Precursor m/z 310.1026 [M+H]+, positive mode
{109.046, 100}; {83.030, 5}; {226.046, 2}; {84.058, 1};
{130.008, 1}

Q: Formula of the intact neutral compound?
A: C14H16FN3O2S
Q: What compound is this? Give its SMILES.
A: c1(F)ccccc1CSc1n[nH]c(=O)n1CC1CCCO1
Q: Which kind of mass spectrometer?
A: Bruker timsTOF Pro 2
Q: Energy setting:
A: 40 eV
Q: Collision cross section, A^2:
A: 164.8
